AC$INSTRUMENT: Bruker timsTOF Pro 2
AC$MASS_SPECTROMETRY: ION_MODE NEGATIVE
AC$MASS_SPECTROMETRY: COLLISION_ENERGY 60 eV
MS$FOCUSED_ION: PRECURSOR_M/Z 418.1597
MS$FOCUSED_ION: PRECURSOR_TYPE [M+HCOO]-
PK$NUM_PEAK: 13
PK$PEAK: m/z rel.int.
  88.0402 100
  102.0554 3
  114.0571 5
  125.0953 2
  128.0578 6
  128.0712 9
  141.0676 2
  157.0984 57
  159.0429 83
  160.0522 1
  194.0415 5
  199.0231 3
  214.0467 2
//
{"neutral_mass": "373.1613", "formula": "C17H22F3N3O3", "smiles": "O=C(COC)N1CCN(C(=O)NCc2ccc(C(F)(F)F)cc2C)CC1"}
